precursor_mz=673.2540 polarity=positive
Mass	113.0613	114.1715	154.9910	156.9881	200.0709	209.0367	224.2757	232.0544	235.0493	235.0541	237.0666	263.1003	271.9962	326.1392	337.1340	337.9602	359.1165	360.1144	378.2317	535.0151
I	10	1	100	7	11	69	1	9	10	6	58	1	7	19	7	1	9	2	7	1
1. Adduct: [2M+H]+
2. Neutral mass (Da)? 336.1241
3. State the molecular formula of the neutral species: C17H21ClN2O3
4. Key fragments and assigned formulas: 209.0367 C11H10ClO2+, 200.0709 C12H10NO2+, 154.9910 C7H4ClO2+
5. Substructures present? amide, lactam, benzene ring, aryl chloride
6. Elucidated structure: C1CC(NC(=O)c2ccc(OC3CCC3)cc2Cl)C(C)NC1=O
7. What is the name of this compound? 2-chloro-4-cyclobutoxy-N-(2-methyl-6-oxopiperidin-3-yl)benzamide
8. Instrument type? Bruker timsTOF Pro 2
9. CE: 60 eV
10. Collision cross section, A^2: 254.6
